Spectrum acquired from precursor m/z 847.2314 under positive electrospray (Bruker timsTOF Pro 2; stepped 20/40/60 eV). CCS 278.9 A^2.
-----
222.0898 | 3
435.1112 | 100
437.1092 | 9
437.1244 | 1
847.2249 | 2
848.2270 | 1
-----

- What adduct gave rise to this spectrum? [2M+Na]+
- Give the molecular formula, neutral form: C20H20N4O4S
- Write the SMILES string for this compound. Cc1cc(C(=O)O)cc(S(=O)(=O)Nc2cccc(-c3nnc4n3CCC4)c2)c1C
